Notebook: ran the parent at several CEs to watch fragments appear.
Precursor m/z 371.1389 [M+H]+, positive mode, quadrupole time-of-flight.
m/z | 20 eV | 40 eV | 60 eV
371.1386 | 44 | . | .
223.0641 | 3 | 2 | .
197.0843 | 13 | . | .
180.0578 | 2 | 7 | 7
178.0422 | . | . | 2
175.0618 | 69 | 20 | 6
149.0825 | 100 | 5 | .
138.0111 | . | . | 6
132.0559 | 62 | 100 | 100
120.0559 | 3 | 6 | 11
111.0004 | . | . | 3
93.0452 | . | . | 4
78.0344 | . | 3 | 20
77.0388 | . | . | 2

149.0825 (C7H9N4+) is most intense at low collision energy but is overtaken by 132.0559 (C7H6N3+) at high collision energy.
formula: C18H19ClN6O
smiles: O=C(NCc1nnc2ccccn12)NC1CCN(c2cccc(Cl)c2)C1
